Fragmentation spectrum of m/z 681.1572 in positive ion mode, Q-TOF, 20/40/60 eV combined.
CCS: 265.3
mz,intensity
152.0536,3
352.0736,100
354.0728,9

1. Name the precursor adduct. [2M+Na]+
2. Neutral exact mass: 329.0834
3. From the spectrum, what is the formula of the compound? C16H15N3O3S
4. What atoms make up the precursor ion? C32H30N6NaO6S2+
